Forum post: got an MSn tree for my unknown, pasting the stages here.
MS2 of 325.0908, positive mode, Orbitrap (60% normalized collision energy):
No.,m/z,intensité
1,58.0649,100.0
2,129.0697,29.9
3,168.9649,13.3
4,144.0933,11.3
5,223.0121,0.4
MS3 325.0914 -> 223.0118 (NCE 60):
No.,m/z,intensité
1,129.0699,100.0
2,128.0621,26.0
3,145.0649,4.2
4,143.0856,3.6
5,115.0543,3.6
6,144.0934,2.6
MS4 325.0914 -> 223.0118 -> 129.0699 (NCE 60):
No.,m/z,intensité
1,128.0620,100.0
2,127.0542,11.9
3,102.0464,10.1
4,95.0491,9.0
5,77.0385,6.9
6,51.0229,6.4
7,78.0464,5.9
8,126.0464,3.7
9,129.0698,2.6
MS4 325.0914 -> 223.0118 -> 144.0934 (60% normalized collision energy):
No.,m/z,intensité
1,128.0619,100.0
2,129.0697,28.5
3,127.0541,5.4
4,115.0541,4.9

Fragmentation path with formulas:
C15H22BrN2O+ -(C4H10N2O)-> C11H12Br+ -(CH3Br)-> C10H9+
C15H22BrN2O+ -(C4H10N2O)-> C11H12Br+ -(Br)-> C11H12+
Adduct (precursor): [M+H]+. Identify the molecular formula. C15H21BrN2O. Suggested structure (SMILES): CC(C)(N)C(=O)NCC1(Cc2cccc(Br)c2)CC1.
